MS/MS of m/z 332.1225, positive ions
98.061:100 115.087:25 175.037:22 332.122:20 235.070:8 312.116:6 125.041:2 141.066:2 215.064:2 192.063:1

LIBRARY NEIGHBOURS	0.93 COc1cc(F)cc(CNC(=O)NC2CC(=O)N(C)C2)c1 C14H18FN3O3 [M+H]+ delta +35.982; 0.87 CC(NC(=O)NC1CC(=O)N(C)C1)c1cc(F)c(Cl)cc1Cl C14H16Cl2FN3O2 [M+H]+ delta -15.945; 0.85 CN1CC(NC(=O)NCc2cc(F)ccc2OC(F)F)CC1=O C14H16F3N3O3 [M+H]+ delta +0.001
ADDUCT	[M+H]+
FORMULA	C14H16F3N3O3
NEUTRAL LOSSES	FH (hydrogen fluoride) to 312.116
SMILES	CN1CC(NC(=O)NCc2ccc(OC(F)F)c(F)c2)CC1=O
NAME	1-{[4-(difluoromethoxy)-3-fluorophenyl]methyl}-3-[(3S)-1-methyl-5-oxopyrrolidin-3-yl]urea
INSTRUMENT	Bruker timsTOF Pro 2
COLLISION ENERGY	20 eV
CCS	167.5
